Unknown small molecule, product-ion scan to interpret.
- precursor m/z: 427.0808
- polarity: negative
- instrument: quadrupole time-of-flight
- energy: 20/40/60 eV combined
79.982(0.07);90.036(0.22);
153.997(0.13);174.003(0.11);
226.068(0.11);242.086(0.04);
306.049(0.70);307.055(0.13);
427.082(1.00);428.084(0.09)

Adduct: [M-H]-
Neutral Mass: 428.0876
Precursor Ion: C18H20FN2O5S2-
Formula: C18H21FN2O5S2
Rdbe: 9
Smiles: CC(C)(C)S(=O)(=O)Cc1cccc(NC(=O)c2ccc(S(N)(=O)=O)c(F)c2)c1
